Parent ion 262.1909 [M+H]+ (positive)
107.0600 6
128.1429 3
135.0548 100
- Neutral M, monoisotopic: 261.1841
- Which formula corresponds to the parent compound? C15H23N3O
- What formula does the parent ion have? C15H24N3O+
- Structure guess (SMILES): CC(C)CC1CCCN1C(=O)CCc1ncccn1
- Instrument: Orbitrap ID-X
- Energy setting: NCE 30
